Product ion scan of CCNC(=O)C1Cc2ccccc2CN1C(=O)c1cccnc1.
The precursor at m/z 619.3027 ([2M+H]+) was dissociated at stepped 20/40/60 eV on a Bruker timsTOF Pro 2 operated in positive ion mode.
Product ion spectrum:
# >30%
106.0289 [C6H4NO+], 237.1028 [C15H13N2O+], 265.0971 [C16H13N2O2+], 310.1541 [C18H20N3O2+]
# <5%
132.0803 [C9H10N+]
Collision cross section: 247.5
